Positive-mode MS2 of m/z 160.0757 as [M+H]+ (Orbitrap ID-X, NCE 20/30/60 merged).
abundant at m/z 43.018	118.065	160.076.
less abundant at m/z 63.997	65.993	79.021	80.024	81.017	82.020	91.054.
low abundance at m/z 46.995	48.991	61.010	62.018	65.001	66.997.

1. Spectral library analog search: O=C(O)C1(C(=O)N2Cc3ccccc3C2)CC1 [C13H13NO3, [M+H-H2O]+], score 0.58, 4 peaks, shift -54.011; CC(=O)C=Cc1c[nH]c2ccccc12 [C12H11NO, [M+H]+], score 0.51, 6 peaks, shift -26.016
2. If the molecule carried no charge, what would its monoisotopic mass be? 159.0684
3. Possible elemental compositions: C10H9NO (+0.1 ppm)
4. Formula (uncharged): C10H9NO
5. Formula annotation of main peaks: 118.065 C8H8N+, 43.018 C2H3O+
6. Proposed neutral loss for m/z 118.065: C2H2O
7. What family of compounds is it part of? Indoles and derivatives
8. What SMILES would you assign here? CC(=O)c1c[nH]c2ccccc12
9. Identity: 3-Acetylindole
10. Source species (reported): Strychnos cathayensis
